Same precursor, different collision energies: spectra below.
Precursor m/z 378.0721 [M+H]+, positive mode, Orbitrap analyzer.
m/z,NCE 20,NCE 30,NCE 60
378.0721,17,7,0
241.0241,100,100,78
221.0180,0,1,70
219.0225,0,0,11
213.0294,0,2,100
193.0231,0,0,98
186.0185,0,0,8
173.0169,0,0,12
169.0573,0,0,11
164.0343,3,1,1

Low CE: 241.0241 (C10H7F2N2OS+) most intense. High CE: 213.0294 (C9H7F2N2S+) most intense.
1. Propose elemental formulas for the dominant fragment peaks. 241.0241 C10H7F2N2OS+; 221.0180 C10H6FN2OS+; 213.0294 C9H7F2N2S+; 193.0231 C9H6FN2S+; 173.0169 C9H5N2S+
2. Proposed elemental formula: C17H13F2N3O3S
3. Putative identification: 3-amino-N-(1,3-benzodioxol-5-yl)-6-(difluoromethyl)-4-methylthieno[2,3-b]pyridine-2-carboxamide
4. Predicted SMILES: Cc1cc(C(F)F)nc2sc(C(=O)Nc3ccc4c(c3)OCO4)c(N)c12
